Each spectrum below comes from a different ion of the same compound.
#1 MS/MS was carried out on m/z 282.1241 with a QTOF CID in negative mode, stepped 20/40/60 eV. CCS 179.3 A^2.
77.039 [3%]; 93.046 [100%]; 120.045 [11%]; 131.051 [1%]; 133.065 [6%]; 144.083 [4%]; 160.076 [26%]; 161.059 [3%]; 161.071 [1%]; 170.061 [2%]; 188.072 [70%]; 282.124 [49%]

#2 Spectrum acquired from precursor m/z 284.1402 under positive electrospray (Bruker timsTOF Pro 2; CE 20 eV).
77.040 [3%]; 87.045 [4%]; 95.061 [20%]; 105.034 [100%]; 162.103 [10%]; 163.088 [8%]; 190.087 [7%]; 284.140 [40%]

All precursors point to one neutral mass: 283.1314 from 282.1241 as [M-H]-; 283.1329 from 284.1402 as [M+H]+.
Elemental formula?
C16H17N3O2
What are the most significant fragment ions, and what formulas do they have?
from the [M-H]- precursor, 188.072 C11H10NO2-, 160.076 C10H10NO-, 133.065 C9H9O-, 120.045 C7H6NO-, 93.046 C5H5N2-
Resolved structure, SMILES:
O=C(CCCNC(=O)c1ccccc1)Nc1cccnc1
Chemical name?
4-(phenylformamido)-N-(pyridin-3-yl)butanamide
